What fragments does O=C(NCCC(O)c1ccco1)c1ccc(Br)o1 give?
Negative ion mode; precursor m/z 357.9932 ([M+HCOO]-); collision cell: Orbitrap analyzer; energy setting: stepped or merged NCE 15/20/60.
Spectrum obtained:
41.9980:96[CNO-] 44.0136:26[CH2NO-] 44.9976:508 78.9183:263[Br-] 109.0289:90[C6H5O2-] 187.9346:72[C5H3BrNO2-] 311.9876:999[C12H11BrNO4-]
